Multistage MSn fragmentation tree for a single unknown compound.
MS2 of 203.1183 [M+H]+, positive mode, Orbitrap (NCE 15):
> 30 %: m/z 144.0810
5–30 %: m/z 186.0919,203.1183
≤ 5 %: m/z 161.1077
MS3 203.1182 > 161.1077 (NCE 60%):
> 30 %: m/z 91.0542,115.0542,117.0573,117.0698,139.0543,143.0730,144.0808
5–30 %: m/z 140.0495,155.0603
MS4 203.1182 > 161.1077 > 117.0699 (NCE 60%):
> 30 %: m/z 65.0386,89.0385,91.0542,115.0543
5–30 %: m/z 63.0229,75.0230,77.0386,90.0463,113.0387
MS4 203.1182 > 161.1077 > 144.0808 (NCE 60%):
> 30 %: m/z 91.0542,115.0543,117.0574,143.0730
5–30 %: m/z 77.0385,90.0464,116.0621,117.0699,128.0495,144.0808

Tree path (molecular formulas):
C12H15N2O+ -(C2H2O)-> C10H13N2+ -(CH4N2)-> C9H9+
C12H15N2O+ -(C2H2O)-> C10H13N2+ -(H3N)-> C10H10N+
FORMULA: C12H14N2O
CLASS: Indoles
SMILES: CC(=O)NCCc1c[nH]c2ccccc12
NAME: N-Acetyltryptamine
REPORTED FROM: Streptomyces xanthophaeus, Streptomyces djakartensis
